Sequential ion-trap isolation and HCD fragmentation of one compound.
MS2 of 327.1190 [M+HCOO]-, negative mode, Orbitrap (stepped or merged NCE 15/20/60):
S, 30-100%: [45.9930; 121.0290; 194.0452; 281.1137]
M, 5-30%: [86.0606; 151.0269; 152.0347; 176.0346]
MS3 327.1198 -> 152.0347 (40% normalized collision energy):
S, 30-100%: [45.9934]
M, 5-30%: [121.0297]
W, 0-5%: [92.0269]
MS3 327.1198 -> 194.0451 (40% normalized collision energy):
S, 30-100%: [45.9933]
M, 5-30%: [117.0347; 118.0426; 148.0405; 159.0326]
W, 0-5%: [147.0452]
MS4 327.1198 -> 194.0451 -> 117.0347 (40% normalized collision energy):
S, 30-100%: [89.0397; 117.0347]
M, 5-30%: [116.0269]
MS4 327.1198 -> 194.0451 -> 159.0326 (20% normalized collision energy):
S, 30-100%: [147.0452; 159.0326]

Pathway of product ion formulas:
C14H19N2O7- -(C7H13NO4)-> C7H6NO3-
C14H19N2O7- -(C5H11NO3)-> C9H8NO4- -(H3O2)-> C9H5NO2-
{"formula": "C13H18N2O5", "name": "Corynecin III", "smiles": "CC(C)C(=O)NC(CO)C(O)c1ccc([N+](=O)[O-])cc1"}
